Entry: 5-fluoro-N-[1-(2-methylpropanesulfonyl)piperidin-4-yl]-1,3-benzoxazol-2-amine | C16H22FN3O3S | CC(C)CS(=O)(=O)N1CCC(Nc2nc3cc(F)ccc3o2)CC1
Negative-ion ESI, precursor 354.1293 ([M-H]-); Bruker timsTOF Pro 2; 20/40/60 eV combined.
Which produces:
Abundant, >30%: m/z 150.024,234.105 [C12H13FN3O-],354.130 [C16H21FN3O3S-]
Low abundance, <5%: m/z 177.047 [C9H6FN2O-]
Ion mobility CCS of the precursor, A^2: 187.7
